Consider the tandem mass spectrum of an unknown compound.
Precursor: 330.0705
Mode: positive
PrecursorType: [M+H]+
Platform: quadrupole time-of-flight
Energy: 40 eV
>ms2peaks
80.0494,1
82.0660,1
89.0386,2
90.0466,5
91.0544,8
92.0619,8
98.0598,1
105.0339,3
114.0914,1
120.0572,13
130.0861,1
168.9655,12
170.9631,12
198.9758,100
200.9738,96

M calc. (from [M+H]+): 330.0705 - 1.0073 = 329.0632 Da
Elemental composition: C14H20BrNO3, +1.7 ppm, RDBE 5.
Explained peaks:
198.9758 C8H8BrO+, loss of C6H13NO2
168.9655 C7H6Br+, loss of C7H15NO3
120.0572 C8H8O+, loss of C6H13BrNO2
92.0619 C7H8+, loss of C7H13BrNO3
91.0544 C7H7+, loss of C7H14BrNO3; benzyl/tropylium
90.0466 C7H6+, loss of C7H15BrNO3
Record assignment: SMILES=COc1ccc(Br)c(CN2CC(OC)CC2CO)c1; formula=C14H20BrNO3
